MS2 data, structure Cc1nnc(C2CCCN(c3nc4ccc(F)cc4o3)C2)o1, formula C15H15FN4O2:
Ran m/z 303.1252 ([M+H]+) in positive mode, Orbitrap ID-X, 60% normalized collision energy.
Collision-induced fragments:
{(42.0339, 42)(C2H4N+) (55.0542, 42)(C4H7+) (65.0385, 50)(C5H5+) (67.0542, 157)(C5H7+) (82.0651, 124)(C5H8N+) (95.0491, 49) (95.0603, 38)(C5H7N2+) (110.0601, 57)(C6H8NO+) (111.0916, 46)(C6H11N2+) (123.0917, 76)(C7H11N2+) (151.0866, 1000)(C8H11N2O+) (153.0460, 38)(C7H6FN2O+) (165.0460, 86)(C8H6FN2O+) (191.0616, 171)(C10H8FN2O+) (219.0930, 71)(C12H12FN2O+)}
